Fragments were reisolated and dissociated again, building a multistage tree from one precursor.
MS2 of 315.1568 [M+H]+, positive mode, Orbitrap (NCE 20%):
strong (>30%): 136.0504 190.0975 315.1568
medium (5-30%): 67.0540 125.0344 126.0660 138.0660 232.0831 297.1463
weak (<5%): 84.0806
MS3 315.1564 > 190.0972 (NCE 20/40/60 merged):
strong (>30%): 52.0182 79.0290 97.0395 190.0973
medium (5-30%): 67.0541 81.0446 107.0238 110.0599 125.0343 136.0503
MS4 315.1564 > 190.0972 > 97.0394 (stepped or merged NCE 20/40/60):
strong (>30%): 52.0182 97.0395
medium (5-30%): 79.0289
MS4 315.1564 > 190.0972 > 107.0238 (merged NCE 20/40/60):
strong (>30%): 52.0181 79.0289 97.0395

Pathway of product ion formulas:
C15H19N6O2+ -(C5H7N3O)-> C10H12N3O+ -(C6H7N)-> C4H5N2O+
C15H19N6O2+ -(C5H7N3O)-> C10H12N3O+ -(C5H9N)-> C5H3N2O+
1. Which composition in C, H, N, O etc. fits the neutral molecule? C15H18N6O2
2. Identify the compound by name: 3-METHOXY-N-[1-(PYRAZINE-2-CARBONYL)PIPERIDIN-4-YL]PYRAZIN-2-AMINE
3. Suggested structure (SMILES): COc1nccnc1NC1CCN(C(=O)c2cnccn2)CC1
